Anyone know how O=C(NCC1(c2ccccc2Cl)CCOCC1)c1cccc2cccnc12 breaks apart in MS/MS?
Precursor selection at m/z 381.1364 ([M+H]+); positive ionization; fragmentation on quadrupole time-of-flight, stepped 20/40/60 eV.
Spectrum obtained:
101.039 35 = C8H5+
125.016 98 = C7H6Cl+
128.050 433 = C9H6N+
155.061 191 = C10H7N2+
156.045 999 = C10H6NO+
381.138 692 = C22H22ClN2O2+
CCS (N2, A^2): 190.0
